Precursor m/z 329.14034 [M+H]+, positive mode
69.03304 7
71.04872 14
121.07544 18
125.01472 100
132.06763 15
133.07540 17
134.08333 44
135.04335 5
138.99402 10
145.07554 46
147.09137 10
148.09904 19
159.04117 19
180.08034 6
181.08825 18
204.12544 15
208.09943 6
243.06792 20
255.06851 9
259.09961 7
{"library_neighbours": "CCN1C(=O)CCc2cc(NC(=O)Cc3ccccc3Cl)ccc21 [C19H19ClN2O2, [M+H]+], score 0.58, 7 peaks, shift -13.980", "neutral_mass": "328.1342", "formula": "C19H21ClN2O", "fragments": "243.06792 C14H12ClN2+; 148.09904 C9H12N2+; 145.07554 C9H9N2+; 134.08333 C8H10N2+; 125.01472 C7H6Cl+", "diagnostic_ions": "125.01472 = chlorobenzyl", "smiles": "CC1CCN(c2cc(N)cc(C(=O)c3ccc(Cl)cc3)c2)CC1", "instrument": "Orbitrap ID-X", "collision_energy": "NCE 60%"}
